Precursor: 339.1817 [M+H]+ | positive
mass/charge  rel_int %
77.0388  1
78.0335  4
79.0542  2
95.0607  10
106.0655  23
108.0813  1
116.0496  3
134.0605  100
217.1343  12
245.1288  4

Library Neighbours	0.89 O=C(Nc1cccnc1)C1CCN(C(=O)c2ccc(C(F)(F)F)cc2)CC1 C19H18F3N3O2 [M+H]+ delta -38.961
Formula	C19H22N4O2
Fragments	217.1343 C13H17N2O+; 134.0605 C8H8NO+; 106.0655 C7H8N+; 95.0607 C5H7N2+; 78.0335 C5H4N+
Smiles	CCc1cnccc1C(=O)N1CCCC(C(=O)Nc2ccccn2)C1
Instrument	Bruker timsTOF Pro 2
Collision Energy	40 eV
Ccs	178.9
